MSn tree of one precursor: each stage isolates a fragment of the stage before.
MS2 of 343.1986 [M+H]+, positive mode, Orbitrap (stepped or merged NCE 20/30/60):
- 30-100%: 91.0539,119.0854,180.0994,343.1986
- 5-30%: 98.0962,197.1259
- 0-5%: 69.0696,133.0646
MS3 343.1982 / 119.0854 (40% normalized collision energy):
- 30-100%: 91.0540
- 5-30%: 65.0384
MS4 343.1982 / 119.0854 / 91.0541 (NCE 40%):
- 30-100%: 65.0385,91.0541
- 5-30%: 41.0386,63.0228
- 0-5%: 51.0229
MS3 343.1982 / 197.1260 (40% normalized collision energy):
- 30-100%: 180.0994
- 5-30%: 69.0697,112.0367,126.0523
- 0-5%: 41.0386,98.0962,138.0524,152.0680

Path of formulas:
C18H26F3N2O+, minus C9H15F3N2O gives C9H11+, minus C2H4 gives C7H7+
C18H26F3N2O+, minus C10H10O gives C8H16F3N2+
Formula	C18H25F3N2O
Smiles	CCC(C(=O)NCC1CCN(CC(F)(F)F)CC1)c1ccccc1
